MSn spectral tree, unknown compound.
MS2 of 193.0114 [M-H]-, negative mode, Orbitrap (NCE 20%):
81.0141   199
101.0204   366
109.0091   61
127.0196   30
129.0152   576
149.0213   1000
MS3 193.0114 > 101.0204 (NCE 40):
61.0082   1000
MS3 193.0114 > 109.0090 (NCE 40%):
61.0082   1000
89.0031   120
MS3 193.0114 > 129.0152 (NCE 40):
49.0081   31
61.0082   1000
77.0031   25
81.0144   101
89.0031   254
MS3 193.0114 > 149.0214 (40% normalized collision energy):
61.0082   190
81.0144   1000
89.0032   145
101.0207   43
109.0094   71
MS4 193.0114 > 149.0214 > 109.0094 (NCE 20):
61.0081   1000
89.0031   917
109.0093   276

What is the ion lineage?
C7H4F3O3- -(C2HFO3)-> C5H3F2-
C7H4F3O3- -(CH2F2O2)-> C6H2FO-
C7H4F3O3- -(CHFO2)-> C6H3F2O-
C7H4F3O3- -(CO2)-> C6H4F3O- -(F2H2)-> C6H2FO-
- Chemical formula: C7H5F3O3
- SMILES: O=C(O)Cc1cc(C(F)(F)F)co1
